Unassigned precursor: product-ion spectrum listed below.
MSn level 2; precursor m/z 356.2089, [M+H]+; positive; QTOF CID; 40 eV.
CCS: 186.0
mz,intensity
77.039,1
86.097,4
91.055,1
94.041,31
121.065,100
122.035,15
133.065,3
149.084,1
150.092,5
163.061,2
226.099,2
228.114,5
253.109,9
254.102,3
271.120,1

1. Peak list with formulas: 253.109 C14H13N4O+; 228.114 C13H14N3O+; 150.092 C9H12NO+; 133.065 C9H9O+; 122.035 C5H4N3O+; 121.065 C8H9O+; 94.041 C4H4N3+; 86.097 C5H12N+
2. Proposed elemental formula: C19H25N5O2
3. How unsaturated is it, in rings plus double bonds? 10
4. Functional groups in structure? amide; methoxy; tertiary amine; aniline nitrogen; benzene ring; piperidine
5. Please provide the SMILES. COc1ccc(C(CNC(=O)c2nccnc2N)N2CCCCC2)cc1
6. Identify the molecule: 3-amino-N-[2-(4-methoxyphenyl)-2-(piperidin-1-yl)ethyl]pyrazine-2-carboxamide
